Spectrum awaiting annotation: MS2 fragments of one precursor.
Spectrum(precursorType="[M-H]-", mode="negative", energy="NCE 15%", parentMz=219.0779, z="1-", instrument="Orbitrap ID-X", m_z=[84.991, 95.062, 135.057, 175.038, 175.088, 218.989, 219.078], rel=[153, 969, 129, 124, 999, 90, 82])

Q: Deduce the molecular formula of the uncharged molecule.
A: C11H12N2O3
Q: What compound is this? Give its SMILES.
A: Cc1cc(C)n(Cc2ccc(C(=O)O)o2)n1
